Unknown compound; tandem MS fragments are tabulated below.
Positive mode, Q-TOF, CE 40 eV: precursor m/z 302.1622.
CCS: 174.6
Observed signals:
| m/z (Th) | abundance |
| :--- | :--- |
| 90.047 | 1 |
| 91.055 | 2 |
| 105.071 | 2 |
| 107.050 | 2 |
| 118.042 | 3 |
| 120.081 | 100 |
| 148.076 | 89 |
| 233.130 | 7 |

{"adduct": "[M+H]+", "neutral_mass": "301.1539", "formula": "C15H19N5O2", "groups": "amide; tertiary amine; benzene ring; morpholine", "smiles": "CNC(=O)c1ccc(CN2CCOCC2c2nc[nH]n2)cc1"}
